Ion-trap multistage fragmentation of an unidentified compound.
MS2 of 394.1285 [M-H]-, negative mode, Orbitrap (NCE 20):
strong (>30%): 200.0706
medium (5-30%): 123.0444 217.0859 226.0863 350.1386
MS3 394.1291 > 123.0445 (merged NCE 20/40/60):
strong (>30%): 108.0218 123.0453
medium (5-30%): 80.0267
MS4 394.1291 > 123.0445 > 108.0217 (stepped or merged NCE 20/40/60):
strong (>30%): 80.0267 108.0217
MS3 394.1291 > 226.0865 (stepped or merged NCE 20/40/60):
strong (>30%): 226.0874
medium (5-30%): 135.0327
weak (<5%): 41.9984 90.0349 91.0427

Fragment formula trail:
C22H20NO6- -(C8H8O4)-> C14H12NO2-
Q: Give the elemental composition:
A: C22H21NO6
Q: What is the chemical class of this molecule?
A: Organic acids and derivatives / Carboxylic acids and derivatives
Q: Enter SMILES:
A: COc1ccc2c(C)c(CCC(=O)NC(C(=O)O)c3ccccc3)c(=O)oc2c1
Q: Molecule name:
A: 2-[3-(7-METHOXY-4-METHYL-2-OXO-2H-CHROMEN-3-YL)PROPANAMIDO]-2-PHENYLACETIC ACID
